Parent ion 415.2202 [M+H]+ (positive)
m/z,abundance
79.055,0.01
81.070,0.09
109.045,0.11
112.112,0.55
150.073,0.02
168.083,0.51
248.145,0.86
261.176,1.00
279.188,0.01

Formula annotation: C24H28F2N2O2. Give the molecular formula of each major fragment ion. 261.176 C16H22FN2+; 112.112 C7H14N+; 109.045 C7H6F+; 81.070 C6H9+. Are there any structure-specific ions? 109.045 = fluorobenzyl. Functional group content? amide; benzene ring; aryl fluoride. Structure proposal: CN(C(=O)Cc1cccc(F)c1)C1CCCCC1N(C)C(=O)Cc1cccc(F)c1. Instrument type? Bruker timsTOF Pro 2. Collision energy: 40 eV. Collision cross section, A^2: 191.3.
